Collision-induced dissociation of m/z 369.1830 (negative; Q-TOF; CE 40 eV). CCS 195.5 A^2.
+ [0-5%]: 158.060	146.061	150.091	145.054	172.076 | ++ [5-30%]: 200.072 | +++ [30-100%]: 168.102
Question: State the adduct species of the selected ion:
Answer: [M-H]-
Question: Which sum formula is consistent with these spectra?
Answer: C21H26N2O4
Question: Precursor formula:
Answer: C21H25N2O4-
Question: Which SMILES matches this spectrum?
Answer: O=C1Cc2cc(CCCC(=O)N3C(C(=O)O)CC4CCCCC43)ccc2N1
